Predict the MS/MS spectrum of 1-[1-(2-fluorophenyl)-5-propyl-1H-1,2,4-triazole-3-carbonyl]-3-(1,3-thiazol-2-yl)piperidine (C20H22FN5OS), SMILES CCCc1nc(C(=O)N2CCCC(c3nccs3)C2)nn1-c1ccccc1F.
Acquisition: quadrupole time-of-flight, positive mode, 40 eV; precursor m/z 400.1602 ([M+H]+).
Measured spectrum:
big peaks: 152.0537, 232.0884 [C12H11FN3O+]. mid-size peaks: 135.0358, 137.0302, 249.1154 [C12H14FN4O+], 250.1008, 400.1599 [C20H23FN5OS+]. small peaks: 140.0536, 163.0308, 315.1617 [C17H20FN4O+].
Ion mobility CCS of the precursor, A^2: 196.3
